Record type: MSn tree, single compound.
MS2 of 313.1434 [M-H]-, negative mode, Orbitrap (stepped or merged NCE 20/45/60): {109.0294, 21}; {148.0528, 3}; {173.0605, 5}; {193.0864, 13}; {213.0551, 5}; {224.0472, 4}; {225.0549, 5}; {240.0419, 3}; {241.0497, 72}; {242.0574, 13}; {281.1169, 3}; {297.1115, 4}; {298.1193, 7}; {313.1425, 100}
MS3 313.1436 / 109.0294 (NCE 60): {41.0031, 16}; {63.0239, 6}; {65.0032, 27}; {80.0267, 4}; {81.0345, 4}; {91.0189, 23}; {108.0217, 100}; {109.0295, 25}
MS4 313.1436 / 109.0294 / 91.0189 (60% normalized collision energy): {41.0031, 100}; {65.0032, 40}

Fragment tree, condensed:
C19H21O4-, minus C13H16O2 gives C6H5O2-, minus H2O gives C6H3O-
formula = C19H22O4
class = Lignans, neolignans and related compounds > Aryltetralin lignans
smiles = COc1cc2c(cc1O)C(c1ccc(O)c(O)c1)C(C)C(C)C2
name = (+)-(7'S,8S,8'S)-3',4,4'-trihydroxy-5-methoxy-2,7'-cyclolignan
reported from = Machilus robusta
